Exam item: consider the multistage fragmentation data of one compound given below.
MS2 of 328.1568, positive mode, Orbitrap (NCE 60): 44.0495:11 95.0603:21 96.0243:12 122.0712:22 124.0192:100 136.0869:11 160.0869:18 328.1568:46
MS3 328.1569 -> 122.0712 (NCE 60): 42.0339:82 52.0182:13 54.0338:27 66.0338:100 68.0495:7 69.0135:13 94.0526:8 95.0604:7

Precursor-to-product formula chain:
C17H19FN5O+ -(C11H11FN2O)-> C6H8N3+
- Which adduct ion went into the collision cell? [M+H]+
- Best-fit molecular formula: C17H18FN5O
- Annotated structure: C1C2CN(C(=O)c3ccncc3F)CC2CN1c1cc(C)ncn1
